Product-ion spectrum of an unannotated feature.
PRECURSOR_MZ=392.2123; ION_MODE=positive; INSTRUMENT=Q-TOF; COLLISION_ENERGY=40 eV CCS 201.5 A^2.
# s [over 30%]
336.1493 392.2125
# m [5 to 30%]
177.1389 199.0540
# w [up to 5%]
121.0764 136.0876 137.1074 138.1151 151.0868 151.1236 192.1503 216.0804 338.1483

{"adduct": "[M+H]+", "neutral_losses": "C4H8 (butene) to 336.1493", "formula": "C19H29N5O2S", "smiles": "CC1CCCc2nc(S(=O)(=O)NC3CCc4nc(C(C)(C)C)cn4C3)cn21"}
